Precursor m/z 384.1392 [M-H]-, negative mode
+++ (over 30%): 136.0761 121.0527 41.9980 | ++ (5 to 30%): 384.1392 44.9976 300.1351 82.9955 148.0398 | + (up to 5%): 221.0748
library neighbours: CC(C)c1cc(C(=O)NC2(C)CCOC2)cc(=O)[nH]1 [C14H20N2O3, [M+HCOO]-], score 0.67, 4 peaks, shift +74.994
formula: C20H23N3O3S
diagnostic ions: 41.9980 = cyanate
smiles: C(=O)(NC1CC2CC1N(C(=O)Nc1cc(C)ccc1OC)C2)c1cccs1
instrument: Orbitrap ID-X
collision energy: NCE 30%
